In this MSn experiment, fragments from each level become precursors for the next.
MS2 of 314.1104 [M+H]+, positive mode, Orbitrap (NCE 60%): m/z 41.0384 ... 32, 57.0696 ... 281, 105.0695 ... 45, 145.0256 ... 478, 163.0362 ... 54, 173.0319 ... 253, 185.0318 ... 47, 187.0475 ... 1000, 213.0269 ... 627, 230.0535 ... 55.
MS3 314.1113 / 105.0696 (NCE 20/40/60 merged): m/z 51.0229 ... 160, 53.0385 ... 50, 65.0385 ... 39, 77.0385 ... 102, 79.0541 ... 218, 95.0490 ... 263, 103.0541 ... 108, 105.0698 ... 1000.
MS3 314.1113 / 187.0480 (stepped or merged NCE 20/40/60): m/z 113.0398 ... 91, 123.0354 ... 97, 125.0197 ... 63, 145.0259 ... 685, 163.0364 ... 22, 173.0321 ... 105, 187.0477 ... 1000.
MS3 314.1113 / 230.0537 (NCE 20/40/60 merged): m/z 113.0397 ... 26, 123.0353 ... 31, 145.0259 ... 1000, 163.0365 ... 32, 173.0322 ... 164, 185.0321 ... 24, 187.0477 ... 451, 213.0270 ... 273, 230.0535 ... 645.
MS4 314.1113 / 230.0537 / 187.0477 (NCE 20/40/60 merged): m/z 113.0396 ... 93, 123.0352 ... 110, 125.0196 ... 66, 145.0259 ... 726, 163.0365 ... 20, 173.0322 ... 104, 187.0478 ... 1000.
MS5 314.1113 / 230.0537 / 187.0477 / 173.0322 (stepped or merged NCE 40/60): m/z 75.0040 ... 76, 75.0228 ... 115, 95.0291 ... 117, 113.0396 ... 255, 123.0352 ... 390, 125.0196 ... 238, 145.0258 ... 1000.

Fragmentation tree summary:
C14H15F3N3O2+, minus C6H9NO2 gives C8H6F3N2+
C14H15F3N3O2+, minus C5H8O gives C9H7F3N3O+, minus CHNO gives C8H6F3N2+, minus CH2 gives C7H4F3N2+
Formula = C14H14F3N3O2
Smiles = CCCCC(=O)Nc1nnc(-c2ccc(C(F)(F)F)cc2)o1
